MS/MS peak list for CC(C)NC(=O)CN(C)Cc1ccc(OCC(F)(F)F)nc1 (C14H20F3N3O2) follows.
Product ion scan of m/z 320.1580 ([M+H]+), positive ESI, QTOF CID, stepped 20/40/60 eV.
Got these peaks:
320.158 128 C14H21F3N3O2+
233.090 63 C10H12F3N2O+
190.048 999 C8H7F3NO+
162.053 119 C7H7F3N+
142.047 39
110.022 58
93.057 53 C6H7N+
92.050 22 C6H6N+
83.010 25 C2H2F3+
